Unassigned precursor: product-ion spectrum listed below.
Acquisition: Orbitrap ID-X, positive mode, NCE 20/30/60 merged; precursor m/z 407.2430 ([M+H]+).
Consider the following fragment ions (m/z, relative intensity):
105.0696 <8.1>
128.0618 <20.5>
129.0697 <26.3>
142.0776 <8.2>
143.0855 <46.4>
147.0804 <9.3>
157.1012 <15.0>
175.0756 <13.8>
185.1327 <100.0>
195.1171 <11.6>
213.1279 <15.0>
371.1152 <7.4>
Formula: C23H34O6
Class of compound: Prenol lipids / Terpene lactones
Substructures: ester; lactone
Candidate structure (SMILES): C=C1C(=O)OC2CC(C)=C(C(C)CCCOC(C)=O)C(OC(=O)CC(C)CC)C12
